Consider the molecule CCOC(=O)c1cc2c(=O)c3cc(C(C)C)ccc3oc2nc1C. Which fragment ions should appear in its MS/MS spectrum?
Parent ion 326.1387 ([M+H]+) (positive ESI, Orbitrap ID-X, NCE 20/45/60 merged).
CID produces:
{326.139, 100%}  {298.108, 79%}  {282.076, 36%}  {252.102, 19%}  {256.060, 19%}  {283.084, 10%}  {280.097, 9%}  {210.055, 5%}  {237.078, 4%}
